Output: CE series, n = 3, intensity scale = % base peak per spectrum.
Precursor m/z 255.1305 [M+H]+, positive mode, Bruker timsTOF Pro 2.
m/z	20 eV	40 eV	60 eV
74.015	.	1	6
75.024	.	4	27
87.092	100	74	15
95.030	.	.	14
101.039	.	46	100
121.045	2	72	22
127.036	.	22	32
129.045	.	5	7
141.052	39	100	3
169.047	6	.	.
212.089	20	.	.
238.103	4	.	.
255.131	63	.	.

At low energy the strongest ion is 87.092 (C4H11N2+), but at high energy 101.039 (C8H5+) outgrows it.
- So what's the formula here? C13H16F2N2O
- Any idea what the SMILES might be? O=C(CCc1cc(F)ccc1F)N1CCNCC1
- Give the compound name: 3-(2,5-difluorophenyl)-1-(piperazin-1-yl)propan-1-one
